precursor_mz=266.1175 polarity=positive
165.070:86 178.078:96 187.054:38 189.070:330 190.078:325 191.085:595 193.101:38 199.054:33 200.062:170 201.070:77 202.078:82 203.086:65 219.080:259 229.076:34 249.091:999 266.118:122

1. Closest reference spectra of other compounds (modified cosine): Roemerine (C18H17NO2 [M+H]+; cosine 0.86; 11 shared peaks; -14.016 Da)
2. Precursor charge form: [M+H]+
3. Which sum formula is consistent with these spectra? C17H15NO2
4. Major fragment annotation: 249.091 C17H13O2+; 219.080 C16H11O+; 191.085 C15H11+; 190.078 C15H10+; 189.070 C15H9+
5. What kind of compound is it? Alkaloids and derivatives / Aporphines
6. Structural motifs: secondary amine; benzene ring
7. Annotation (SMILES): O1COc2cc3c4c(c21)-c1ccccc1CC4NCC3
8. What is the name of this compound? Anonaine
9. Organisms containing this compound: Annona muricata, Annona glabra, Annona cherimola, Magnolia obovata, among others
10. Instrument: Orbitrap ID-X, MSn scans merged into one pseudo-MS2
11. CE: merged NCE 15/20/40/60
